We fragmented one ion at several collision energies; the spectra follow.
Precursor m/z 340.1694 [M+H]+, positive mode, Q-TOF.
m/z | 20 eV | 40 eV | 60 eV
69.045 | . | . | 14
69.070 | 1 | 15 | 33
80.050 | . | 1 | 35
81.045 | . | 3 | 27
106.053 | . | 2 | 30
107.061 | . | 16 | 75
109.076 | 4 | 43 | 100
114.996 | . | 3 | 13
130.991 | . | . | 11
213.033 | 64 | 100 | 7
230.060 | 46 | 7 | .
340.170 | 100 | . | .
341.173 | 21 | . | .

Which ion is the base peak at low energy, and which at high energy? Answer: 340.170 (C16H26N3O3S+) and 109.076 (C6H9N2+), respectively.
fragments	130.991 C3H3N2O2S+, 114.996 C3H3N2OS+, 109.076 C6H9N2+, 107.061 C6H7N2+, 106.053 C6H6N2+, 81.045 C4H5N2+, 80.050 C5H6N+, 69.070 C5H9+
formula	C16H25N3O3S
smiles	O=C(CS(=O)(=O)c1nccn1C1CC1)NC1CCCCCCC1
